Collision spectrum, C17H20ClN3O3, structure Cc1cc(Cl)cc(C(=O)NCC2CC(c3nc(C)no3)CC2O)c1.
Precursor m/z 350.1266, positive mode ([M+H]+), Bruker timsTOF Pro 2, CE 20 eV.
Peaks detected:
-----
x=153.011 y=100
x=332.117 y=91
x=163.087 y=34
x=350.127 y=18
x=170.038 y=12
x=180.114 y=3
x=151.087 y=3
x=182.038 y=2
x=314.106 y=2
x=125.016 y=2
-----
